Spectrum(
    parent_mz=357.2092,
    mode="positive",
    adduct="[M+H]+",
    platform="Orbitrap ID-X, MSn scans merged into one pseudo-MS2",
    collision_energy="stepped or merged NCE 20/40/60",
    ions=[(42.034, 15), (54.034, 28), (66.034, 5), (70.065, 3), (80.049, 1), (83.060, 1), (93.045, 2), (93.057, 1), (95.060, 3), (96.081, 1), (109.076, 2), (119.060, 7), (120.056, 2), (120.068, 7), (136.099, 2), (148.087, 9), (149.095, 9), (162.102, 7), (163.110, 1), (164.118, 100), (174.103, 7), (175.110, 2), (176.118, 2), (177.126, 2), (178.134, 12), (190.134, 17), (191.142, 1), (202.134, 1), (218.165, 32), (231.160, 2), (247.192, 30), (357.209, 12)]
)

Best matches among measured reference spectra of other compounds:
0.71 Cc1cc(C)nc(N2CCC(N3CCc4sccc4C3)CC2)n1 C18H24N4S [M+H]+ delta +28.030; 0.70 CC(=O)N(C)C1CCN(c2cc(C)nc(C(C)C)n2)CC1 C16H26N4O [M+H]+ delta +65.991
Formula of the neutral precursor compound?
C17H26F2N4O2
Annotate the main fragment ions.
247.192 C14H23N4+, 218.165 C13H20N3+, 164.118 C9H14N3+
Candidate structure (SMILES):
c1c(C)nc(C(C)C)nc1N1CCC(N(C)C(=O)COC(F)F)CC1
